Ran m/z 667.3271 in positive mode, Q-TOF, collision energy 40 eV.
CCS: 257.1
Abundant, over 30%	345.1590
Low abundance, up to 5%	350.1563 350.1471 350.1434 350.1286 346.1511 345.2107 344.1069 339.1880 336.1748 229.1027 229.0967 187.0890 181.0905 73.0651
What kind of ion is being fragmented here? [2M+Na]+. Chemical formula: C17H23FN2O3. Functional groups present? amide; benzene ring; aryl fluoride. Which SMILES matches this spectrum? CC(C)CC(=O)Nc1ccc(C(=O)NC2CCCOC2)cc1F.
